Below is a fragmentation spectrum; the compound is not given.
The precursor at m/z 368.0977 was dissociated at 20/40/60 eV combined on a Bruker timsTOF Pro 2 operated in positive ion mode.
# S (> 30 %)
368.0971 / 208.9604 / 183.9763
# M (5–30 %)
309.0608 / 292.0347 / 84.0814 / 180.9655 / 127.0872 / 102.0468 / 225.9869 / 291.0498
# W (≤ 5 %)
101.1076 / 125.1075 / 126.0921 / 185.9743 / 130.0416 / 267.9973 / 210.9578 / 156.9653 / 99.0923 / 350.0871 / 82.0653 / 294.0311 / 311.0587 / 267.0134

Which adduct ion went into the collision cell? [M+H]+. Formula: C16H22BrN3O2. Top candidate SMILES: CC(=O)NC(CC(=O)N1CCCC1CN)c1ccc(Br)cc1.
